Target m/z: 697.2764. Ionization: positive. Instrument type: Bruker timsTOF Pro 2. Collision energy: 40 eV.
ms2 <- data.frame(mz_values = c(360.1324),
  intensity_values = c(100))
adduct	[2M+Na]+
formula	C19H19N3O3
fragments	360.1324 C19H19N3NaO3+
